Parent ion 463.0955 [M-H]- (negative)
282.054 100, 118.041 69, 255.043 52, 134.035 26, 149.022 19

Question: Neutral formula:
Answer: C22H18Cl2N8
Question: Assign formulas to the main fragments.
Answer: 118.041 C6H4N3-
Question: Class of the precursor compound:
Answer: Pyrimidines and pyrimidine derivatives
Question: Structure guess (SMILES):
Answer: Cc1cnc(-c2cnc(NCCNc3ccc(C#N)cn3)nc2-c2ccc(Cl)cc2Cl)[nH]1
Question: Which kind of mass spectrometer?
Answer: Orbitrap ID-X
Question: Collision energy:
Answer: NCE 60
